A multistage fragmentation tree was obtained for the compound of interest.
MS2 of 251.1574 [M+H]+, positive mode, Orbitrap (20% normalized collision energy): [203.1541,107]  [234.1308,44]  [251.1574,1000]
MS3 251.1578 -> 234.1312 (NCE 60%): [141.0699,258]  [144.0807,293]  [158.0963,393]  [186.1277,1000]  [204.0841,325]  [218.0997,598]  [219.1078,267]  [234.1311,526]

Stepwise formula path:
C14H23N2S+ -(H3N)-> C14H20NS+
FORMULA: C14H22N2S
SMILES: CSC1=NC2(CCCCC2)C2=C(CCCC2)N1
